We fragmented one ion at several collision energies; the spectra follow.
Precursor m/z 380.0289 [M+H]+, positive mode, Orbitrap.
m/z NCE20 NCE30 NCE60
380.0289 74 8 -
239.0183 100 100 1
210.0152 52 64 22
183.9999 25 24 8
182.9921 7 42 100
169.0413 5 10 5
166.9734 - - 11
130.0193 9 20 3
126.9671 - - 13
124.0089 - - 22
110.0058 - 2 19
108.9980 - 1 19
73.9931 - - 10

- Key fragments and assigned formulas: 210.0152 C8H8N3S2+; 183.9999 C6H6N3S2+; 166.9734 C6H3N2S2+
- Formula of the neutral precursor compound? C16H14ClN3O2S2
- Best-matching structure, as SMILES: Cc1cc(Cl)ccc1OC(C)C(=O)Nc1nnc(-c2cccs2)s1
- Which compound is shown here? 2-(4-chloro-2-methylphenoxy)-N-(5-thien-2-yl-1,3,4-thiadiazol-2-yl)propanamide
